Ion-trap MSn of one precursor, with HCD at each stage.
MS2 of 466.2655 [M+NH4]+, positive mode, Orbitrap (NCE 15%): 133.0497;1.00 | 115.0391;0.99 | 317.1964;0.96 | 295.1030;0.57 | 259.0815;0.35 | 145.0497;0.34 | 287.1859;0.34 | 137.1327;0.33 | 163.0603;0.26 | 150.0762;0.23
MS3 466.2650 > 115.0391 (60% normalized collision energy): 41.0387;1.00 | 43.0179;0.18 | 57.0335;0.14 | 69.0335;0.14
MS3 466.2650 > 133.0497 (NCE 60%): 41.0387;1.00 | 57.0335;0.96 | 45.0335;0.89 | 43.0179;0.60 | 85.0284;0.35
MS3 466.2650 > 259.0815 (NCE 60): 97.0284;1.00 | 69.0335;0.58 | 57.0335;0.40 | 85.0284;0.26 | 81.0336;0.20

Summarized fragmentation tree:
C21H40NO10+ -(C16H33NO7)-> C5H7O3+
C21H40NO10+ -(C16H31NO6)-> C5H9O4+
C21H40NO10+ -(C10H25NO3)-> C11H15O7+
Which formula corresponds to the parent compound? C21H36O10
Chemical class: Lipids and lipid-like molecules > Prenol lipids > Terpene glycosides
Assigned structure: CC1(C)C2CCC(COC3OC(COC4OCC(O)(CO)C4O)C(O)C(O)C3O)C1C2
